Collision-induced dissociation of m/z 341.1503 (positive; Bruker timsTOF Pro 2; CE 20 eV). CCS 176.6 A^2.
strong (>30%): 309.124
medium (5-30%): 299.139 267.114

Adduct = [M+H]+
Candidate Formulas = C19H20N2O4 (+2.1 ppm), C11H21F5N2O4 (+2.6 ppm), C15H26ClFO5 (-6.6 ppm); 61 CHNOPSFCl formulas within 10 ppm
Formula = C19H20N2O4
Groups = ester, amide, methoxy, benzene ring
Smiles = COC(=O)c1ccc(C)c(NC(=O)Cc2ccc(NC(C)=O)cc2)c1
Name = methyl 3-[2-(4-acetamidophenyl)acetamido]-4-methylbenzoate
